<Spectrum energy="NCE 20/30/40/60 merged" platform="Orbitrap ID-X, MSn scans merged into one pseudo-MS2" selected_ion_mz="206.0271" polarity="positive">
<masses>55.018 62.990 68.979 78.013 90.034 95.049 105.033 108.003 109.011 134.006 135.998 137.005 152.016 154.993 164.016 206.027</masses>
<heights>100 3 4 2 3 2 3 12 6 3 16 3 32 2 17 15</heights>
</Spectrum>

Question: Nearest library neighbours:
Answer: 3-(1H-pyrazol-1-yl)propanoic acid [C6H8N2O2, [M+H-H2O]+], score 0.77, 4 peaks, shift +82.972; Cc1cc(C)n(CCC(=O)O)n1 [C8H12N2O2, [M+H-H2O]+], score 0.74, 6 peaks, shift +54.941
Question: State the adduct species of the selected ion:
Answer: [M+H-H2O]+
Question: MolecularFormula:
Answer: C10H9NO3S
Question: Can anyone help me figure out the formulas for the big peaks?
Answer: 164.016 C8H6NOS+; 152.016 C7H6NOS+; 134.006 C7H4NS+; 55.018 C3H3O+
Question: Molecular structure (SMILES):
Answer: O=C(O)CCn1sc2ccccc2c1=O
